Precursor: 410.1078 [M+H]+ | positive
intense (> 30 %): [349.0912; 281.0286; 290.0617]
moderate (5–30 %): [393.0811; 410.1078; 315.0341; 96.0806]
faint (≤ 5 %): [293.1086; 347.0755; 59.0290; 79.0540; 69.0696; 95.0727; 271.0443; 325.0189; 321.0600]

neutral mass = 409.1005
formula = C19H18ClF2N3O3
rdbe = 11
class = Quinolines and derivatives / Quinoline carboxylic acids
name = Sitafloxacin
smiles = NC1CN(c2c(F)cc3c(=O)c(C(=O)O)cn(C4CC4F)c3c2Cl)CC12CC2
instrument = Orbitrap ID-X
collision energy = NCE 30%
